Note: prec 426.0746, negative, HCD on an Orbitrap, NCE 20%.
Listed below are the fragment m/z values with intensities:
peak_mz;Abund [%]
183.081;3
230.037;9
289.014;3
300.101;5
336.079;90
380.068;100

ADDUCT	[M+HCOO]-
FORMULA	C21H16ClNO4
FRAGMENTS	380.068 C21H15ClNO4-; 336.079 C20H15ClNO2-; 230.037 C13H9ClNO-
SMILES	O=C(Nc1ccc(Cl)c(C(=O)O)c1)c1ccc(OCc2ccccc2)cc1
